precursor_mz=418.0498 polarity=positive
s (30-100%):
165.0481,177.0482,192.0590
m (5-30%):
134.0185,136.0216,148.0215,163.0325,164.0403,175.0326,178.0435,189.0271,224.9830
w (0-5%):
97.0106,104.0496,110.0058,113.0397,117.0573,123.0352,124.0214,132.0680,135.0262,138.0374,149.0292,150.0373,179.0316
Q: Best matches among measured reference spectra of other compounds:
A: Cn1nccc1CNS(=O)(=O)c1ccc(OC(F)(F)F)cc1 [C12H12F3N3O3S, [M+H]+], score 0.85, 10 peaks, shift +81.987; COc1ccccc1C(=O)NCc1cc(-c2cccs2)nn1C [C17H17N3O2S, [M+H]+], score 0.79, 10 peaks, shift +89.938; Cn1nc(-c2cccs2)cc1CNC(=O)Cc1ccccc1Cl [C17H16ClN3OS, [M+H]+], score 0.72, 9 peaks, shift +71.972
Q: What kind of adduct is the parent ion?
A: [M+H]+
Q: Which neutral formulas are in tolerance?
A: C16H14F3N3O3S2 (-0.8 ppm), C11H21Cl2F3N3O2PS (+1.0 ppm), C15H13F2N3O7S (-4.1 ppm); 130 CHNOPSFCl formulas within 5 ppm
Q: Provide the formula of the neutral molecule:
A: C16H14F3N3O3S2
Q: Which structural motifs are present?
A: sulfonamide; benzene ring; thiophene; pyrazole; trifluoromethyl
Q: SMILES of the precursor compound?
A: Cn1nc(-c2cccs2)cc1CNS(=O)(=O)c1ccc(OC(F)(F)F)cc1
Q: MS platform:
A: Orbitrap ID-X
Q: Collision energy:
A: NCE 60
